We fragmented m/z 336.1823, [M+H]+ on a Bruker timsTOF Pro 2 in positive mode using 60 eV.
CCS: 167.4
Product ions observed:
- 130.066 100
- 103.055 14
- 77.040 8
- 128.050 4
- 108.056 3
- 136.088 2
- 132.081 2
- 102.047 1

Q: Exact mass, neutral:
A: 335.1746
Q: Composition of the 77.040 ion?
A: C6H5+
Q: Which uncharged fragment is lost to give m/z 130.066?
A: C10H14N4O
Q: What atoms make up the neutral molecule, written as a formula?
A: C19H21N5O
Q: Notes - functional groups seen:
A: amide; aniline nitrogen; benzene ring; indole
Q: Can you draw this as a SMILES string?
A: O=C(Cn1ccc2ccccc21)N1CCCN(c2cccnn2)CC1
